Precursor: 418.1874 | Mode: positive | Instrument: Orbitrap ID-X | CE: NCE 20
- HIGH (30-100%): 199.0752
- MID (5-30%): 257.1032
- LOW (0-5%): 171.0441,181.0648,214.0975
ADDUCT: [M+H]+
FORMULA: C23H23N5O3
FRAGMENTS: 199.0752 C13H11O2+
GROUPS: amide, benzene ring, pyrazole, pyrimidine
SMILES: CCOc1ccc2ccccc2c1C(=O)Nc1cc(C)nn1-c1nc(=O)cc(CC)[nH]1
